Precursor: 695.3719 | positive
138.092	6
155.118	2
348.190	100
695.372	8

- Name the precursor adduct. [2M+H]+
- Which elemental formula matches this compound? C16H24F3N3O2
- Best-matching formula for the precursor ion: C32H49F6N6O4+
- Structure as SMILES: O=C1CC2(NC(=O)NC(C3CCCC3)C(F)(F)F)CCCCC2N1
- Which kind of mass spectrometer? Bruker timsTOF Pro 2
- Energy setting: 20 eV
- Collision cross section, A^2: 251.5
